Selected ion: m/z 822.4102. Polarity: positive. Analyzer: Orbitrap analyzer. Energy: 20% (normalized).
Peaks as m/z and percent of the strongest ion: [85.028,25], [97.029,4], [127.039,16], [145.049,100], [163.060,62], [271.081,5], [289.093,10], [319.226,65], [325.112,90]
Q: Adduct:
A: [M+NH4]+
Q: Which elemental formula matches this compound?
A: C38H60O18
Q: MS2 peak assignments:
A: 325.112 C12H21O10+; 319.226 C20H31O3+; 145.049 C6H9O4+
Q: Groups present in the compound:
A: carboxylic acid, alcohol, glycoside
Q: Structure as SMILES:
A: C=C1CC23CCC4C(C)(C(=O)O)CCCC4(C)C2CCC1(OC1OC(CO)C(O)C(OC2OC(CO)C(O)C(O)C2O)C1OC1OC(CO)C(O)C(O)C1O)C3
Q: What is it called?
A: Rebaudioside B
